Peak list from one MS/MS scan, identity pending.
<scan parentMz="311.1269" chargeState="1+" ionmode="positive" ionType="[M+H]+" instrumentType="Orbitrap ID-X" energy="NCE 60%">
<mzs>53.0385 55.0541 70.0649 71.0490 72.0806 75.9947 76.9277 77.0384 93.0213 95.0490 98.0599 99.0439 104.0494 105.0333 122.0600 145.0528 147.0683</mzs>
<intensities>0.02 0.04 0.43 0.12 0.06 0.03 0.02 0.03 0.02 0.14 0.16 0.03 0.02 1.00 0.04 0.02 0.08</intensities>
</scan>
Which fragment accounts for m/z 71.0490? C4H7O+. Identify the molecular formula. C14H19ClN4O2. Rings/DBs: 7. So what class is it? Benzene and substituted derivatives / Benzoic acids and derivatives. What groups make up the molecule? amide, benzene ring. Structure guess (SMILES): NC(=O)C(CCCN=C(N)CCl)NC(=O)c1ccccc1. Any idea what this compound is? Cl-amidine.
